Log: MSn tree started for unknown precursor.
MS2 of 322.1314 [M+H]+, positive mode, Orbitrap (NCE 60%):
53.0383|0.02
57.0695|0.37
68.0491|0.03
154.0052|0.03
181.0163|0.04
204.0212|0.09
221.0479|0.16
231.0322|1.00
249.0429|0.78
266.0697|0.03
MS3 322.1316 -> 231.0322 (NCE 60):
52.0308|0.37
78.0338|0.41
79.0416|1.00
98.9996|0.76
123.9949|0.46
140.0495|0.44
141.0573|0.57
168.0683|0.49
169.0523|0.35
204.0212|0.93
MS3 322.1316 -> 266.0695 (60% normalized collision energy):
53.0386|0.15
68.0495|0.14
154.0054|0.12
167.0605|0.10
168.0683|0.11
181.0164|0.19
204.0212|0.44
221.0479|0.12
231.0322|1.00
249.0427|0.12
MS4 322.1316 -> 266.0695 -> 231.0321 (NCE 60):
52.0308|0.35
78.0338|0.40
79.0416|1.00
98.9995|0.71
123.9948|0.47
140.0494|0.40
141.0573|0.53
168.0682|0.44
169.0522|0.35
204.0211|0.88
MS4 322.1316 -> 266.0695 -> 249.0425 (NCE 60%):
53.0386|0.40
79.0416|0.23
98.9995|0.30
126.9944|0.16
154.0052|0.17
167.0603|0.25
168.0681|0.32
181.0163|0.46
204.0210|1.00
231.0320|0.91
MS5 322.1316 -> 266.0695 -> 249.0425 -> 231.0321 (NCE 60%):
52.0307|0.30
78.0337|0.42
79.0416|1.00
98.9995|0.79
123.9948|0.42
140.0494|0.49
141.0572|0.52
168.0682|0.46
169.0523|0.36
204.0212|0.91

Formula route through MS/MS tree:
C16H21ClN3O2+ -(C4H13NO)-> C12H8ClN2O+
C16H21ClN3O2+ -(C4H8)-> C12H13ClN3O2+ -(H5NO)-> C12H8ClN2O+
C16H21ClN3O2+ -(C4H8)-> C12H13ClN3O2+ -(H3N)-> C12H10ClN2O2+ -(H2O)-> C12H8ClN2O+
1. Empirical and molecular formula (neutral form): C16H20ClN3O2
2. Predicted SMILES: CC(C)(C)NC(=O)C1CCN(c2nc3ccc(Cl)cc3o2)C1
